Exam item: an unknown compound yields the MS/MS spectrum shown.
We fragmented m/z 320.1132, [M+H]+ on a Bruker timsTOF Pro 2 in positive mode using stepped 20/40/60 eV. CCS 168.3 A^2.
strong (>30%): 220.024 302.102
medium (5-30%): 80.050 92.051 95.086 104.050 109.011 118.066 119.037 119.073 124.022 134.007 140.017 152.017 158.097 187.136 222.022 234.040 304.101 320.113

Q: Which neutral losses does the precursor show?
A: H2O (water) to 302.102
Q: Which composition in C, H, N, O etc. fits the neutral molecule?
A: C14H19F2NO3S
Q: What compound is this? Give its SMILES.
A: O=S(=O)(c1ccccc1NCC(O)C1CCCC1)C(F)F
Q: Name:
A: 1-cyclopentyl-2-[(2-difluoromethanesulfonylphenyl)amino]ethan-1-ol
